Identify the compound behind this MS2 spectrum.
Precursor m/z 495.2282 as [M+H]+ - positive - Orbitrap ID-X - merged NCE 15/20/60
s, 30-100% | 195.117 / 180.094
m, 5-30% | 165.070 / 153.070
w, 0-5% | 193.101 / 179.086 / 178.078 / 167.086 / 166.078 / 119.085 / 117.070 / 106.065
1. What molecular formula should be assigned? C31H30N2O4
2. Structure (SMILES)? Cc1ccc(C(NC(=O)Cc2ccc3oc(C(O)c4c(C)noc4C)cc3c2)c2ccccc2)c(C)c1
